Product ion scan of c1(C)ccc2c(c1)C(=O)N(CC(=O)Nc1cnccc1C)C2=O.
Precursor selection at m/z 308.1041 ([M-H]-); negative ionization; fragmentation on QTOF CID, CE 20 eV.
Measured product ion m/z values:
[107.0631,2%];[133.0412,4%];[146.0609,23%];[160.0403,36%];[174.0554,96%];[308.1048,100%]
Ion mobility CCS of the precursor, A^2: 174.8
